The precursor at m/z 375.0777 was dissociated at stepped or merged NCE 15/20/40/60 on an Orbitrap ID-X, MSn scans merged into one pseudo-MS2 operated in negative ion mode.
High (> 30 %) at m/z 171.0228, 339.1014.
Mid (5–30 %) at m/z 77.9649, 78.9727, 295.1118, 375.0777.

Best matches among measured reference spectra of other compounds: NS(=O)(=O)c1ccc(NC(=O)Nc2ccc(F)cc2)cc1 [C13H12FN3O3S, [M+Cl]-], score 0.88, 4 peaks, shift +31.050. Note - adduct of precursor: [M+Cl]-. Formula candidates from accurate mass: C16H13FN6O2 (-0.3 ppm), C13H17ClF4N4 (+1.5 ppm), C16H21O6P (+2.1 ppm), C15H20N2O5S (-2.9 ppm), C21H18F2S (-4.2 ppm); 43 CHNOPSFCl formulas within 5 ppm. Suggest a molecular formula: C15H20N2O5S. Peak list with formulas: 339.1014 C15H19N2O5S-; 295.1118 C14H19N2O3S-; 171.0228 C6H7N2O2S-. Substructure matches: lactone; amide; sulfonamide; benzene ring. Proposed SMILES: CC1(C)CC(CCC(=O)Nc2ccc(S(N)(=O)=O)cc2)C(=O)O1.
